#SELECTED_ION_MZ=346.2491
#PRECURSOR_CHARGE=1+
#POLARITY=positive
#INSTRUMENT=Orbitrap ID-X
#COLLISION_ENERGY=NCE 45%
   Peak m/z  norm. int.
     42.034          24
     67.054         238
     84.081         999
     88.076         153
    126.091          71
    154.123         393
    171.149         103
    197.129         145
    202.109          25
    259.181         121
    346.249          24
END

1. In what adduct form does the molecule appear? [M+H]+
2. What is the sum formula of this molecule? C20H31N3O2
3. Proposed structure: O1CCN(C2(CNC(=O)Nc3ccc(C(C)(C)C)cc3)CCC2)CC1
